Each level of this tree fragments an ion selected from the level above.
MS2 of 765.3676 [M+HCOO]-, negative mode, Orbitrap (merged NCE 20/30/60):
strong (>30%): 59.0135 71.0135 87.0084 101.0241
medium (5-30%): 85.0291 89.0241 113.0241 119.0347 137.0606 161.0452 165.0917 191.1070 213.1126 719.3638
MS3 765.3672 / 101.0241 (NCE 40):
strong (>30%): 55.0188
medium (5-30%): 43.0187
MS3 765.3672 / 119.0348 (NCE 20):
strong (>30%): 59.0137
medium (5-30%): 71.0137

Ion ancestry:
C39H57O15-, minus C35H52O12 gives C4H5O3-
C39H57O15-, minus C35H50O11 gives C4H7O4-
Identify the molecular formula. C38H56O13
Propose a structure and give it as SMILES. CC(=O)OC(C)(C)C=CC(=O)C(C)(O)C1C(O)CC2(C)C3CC=C4C(CC(OC5OC(CO)C(O)C(O)C5O)C(=O)C4(C)C)C3(C)C(=O)CC12C
What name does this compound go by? Arvenin I
